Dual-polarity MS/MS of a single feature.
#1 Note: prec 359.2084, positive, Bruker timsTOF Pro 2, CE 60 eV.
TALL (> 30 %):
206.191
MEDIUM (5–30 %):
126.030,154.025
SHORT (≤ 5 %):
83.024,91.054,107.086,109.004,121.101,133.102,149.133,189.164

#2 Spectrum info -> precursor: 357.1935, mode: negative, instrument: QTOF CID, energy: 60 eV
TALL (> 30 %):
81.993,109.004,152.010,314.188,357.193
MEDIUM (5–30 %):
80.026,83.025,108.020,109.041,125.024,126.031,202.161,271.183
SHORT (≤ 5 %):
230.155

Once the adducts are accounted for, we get 358.2011 from 359.2084 as [M+H]+; 358.2008 from 357.1935 as [M-H]-.
- Proposed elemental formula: C19H26N4O3
- Label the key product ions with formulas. from the [M+H]+ precursor, 206.191 C14H24N+; 154.025 C5H4N3O3+; 126.030 C4H4N3O2+
- Give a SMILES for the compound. Nc1c(C(=O)N2CCC3(CC2)C2CC4CC(C2)CC3C4)[nH]c(=O)[nH]c1=O
